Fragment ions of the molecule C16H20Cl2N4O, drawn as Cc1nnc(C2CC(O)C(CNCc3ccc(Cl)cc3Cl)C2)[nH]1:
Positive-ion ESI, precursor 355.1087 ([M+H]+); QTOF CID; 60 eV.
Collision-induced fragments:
tall	158.9770 [C7H5Cl2+]
medium	122.9999 [C7H4Cl+],124.0085 [C7H5Cl+],134.0717 [C7H8N3+]
short	84.0563 [C3H6N3+],89.0397 [C7H5+],99.0004,132.9612,147.0798,160.0875 [C9H10N3+],162.1029 [C9H12N3+]
